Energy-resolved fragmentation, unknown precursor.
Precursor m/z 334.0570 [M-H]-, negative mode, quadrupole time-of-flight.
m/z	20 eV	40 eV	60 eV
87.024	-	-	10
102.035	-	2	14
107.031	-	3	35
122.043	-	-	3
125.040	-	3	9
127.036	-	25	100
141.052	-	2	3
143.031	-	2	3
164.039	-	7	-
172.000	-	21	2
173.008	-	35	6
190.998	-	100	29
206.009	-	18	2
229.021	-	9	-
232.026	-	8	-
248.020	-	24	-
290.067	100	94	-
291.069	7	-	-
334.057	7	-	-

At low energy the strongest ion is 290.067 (C12H14F2NO3S-), but at high energy 127.036 (C7H5F2-) outgrows it.
FORMULA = C13H15F2NO5S
SMILES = O=C(O)CC1COCCN1S(=O)(=O)c1cccc(C(F)F)c1
